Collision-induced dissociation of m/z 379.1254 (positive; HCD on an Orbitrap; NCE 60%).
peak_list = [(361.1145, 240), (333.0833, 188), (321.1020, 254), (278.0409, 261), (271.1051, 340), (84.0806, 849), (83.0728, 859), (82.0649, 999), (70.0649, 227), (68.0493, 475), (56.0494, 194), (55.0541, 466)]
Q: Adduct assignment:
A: [M+H]+
Q: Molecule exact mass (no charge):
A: 378.1167
Q: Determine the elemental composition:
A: C17H16F6N2O
Q: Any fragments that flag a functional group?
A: 84.0806 = tetrahydropyridinium (piperidine type)
Q: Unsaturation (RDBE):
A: 8
Q: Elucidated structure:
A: FC(F)(F)c1cc(C(O)C2CCCCN2)c2cccc(C(F)(F)F)c2n1
Q: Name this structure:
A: mefloquine
